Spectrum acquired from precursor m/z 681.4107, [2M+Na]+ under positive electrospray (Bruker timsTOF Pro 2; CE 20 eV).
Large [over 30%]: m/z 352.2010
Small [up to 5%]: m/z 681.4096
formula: C19H27N3O2
